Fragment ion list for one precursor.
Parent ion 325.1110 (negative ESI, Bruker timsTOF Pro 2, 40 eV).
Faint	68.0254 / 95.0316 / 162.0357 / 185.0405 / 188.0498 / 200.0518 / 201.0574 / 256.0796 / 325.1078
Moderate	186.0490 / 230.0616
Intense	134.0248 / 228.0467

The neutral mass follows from [M-H]- as 325.1110 + 1.0073 = 326.1183 Da.
There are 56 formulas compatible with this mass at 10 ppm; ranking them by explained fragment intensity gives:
C8H17F2N8O2P +0.8 ppm, 100%
C10H15FN10S -1.0 ppm, 100%
C17H15FN4O2 +1.1 ppm, 100%
C10H12F2N10O +5.9 ppm, 100%
C20H14N4O +4.6 ppm, 99%
While C17H15FN4O2 and C10H15FN10S explain an equal share of the peaks, the assignment goes to C17H15FN4O2 (+1.1 ppm, RDBE 12).
Explaining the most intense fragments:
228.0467 C13H7FNO2-, loss of C4H7N3
134.0248 C7H4NO2-, loss of C10H10FN3
Rough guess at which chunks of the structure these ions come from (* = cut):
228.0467 *Oc1cccc(NC(=O)c2ccc(F)cc2)c1
134.0248 *Oc1cccc(NC(*)=O)c1
We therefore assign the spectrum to c1ncn(CCOc2cccc(NC(=O)c3ccc(F)cc3)c2)n1, a compound of formula C17H15FN4O2.
